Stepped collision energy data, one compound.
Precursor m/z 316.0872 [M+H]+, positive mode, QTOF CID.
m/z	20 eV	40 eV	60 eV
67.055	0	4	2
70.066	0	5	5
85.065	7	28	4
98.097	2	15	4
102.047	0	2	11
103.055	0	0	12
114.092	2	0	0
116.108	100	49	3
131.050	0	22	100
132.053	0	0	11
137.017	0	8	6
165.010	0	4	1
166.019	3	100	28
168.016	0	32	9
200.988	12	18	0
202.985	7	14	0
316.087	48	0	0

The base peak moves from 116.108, C6H14NO+, at the lowest energy to 131.050, C9H7O+, at the highest.
1. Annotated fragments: 200.988 C9H7Cl2O+; 131.050 C9H7O+; 116.108 C6H14NO+; 98.097 C6H12N+; 85.065 C5H9O+
2. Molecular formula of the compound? C15H19Cl2NO2
3. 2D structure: CN(CC1CCCO1)C1c2cc(Cl)cc(Cl)c2CC1O
4. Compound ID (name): 4,6-dichloro-1-{methyl[(oxolan-2-yl)methyl]amino}-2,3-dihydro-1H-inden-2-ol
